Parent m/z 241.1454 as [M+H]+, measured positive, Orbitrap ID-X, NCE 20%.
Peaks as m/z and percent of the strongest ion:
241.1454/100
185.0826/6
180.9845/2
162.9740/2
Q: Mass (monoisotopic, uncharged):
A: 240.1375
Q: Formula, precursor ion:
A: C14H17N4+
Q: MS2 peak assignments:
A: 185.0826 C10H9N4+
Q: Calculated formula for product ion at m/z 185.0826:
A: C10H9N4+
Q: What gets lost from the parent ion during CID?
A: C4H8 (butene) to 185.0826
Q: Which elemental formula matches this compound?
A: C14H16N4
Q: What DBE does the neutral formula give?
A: 9
Q: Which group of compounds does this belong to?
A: Organoheterocyclic compounds > Quinolines and derivatives > Imidazoquinolines
Q: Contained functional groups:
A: benzene ring, pyridine, imidazole
Q: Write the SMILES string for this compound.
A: CC(C)Cn1cnc2c(N)nc3ccccc3c21
Q: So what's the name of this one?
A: Imiquimod
